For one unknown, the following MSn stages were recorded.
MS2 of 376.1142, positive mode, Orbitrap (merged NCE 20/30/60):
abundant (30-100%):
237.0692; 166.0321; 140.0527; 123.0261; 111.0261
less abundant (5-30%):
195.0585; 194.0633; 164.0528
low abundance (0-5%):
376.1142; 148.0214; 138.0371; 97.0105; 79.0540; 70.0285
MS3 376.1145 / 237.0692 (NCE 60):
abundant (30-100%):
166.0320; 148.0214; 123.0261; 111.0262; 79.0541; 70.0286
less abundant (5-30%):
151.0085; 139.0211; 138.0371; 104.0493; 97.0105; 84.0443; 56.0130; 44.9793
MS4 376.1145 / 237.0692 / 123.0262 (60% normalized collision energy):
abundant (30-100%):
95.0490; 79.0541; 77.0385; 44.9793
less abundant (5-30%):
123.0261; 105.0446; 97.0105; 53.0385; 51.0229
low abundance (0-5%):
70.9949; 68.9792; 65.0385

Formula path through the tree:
C18H22N3O2S2+, minus C7H9NS gives C11H13N2O2S+, minus C4H6N2O2 gives C7H7S+
Q: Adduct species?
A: [M+H]+
Q: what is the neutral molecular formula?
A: C18H21N3O2S2
Q: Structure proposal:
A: O=C(CCNC(=O)N1CCc2sccc2C1)N1CCc2sccc2C1
